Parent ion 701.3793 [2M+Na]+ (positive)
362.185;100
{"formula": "C20H25N3O2", "fragments": "362.185 C20H25N3NaO2+", "instrument": "Bruker timsTOF Pro 2", "collision_energy": "stepped 20/40/60 eV", "ccs": "253.0"}
